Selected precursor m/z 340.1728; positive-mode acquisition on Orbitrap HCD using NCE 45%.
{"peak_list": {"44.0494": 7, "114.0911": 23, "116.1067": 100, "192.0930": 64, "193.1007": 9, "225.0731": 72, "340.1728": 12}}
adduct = [M+H]+
formula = C21H25NOS
smiles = Cc1ccc2c(c1)C(OC1CCN(C)CC1)c1ccccc1CS2
